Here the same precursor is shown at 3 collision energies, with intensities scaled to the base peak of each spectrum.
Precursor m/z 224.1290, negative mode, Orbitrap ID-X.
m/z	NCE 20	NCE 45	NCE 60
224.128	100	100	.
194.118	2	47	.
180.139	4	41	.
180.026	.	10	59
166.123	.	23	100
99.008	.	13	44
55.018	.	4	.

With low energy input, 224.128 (C12H18NO3-) is the prominent product ion; with high energy input, 166.123 (C10H16NO-) is.
Q: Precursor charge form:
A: [M-H]-
Q: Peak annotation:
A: 194.118 C11H16NO2-, 180.139 C11H18NO-, 166.123 C10H16NO-, 99.008 C4H3O3-
Q: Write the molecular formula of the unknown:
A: C12H19NO3
Q: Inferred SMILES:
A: C1CCCCCC1N1CC(C(=O)O)CC1=O
Q: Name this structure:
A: 1-cycloheptyl-5-oxopyrrolidine-3-carboxylic acid
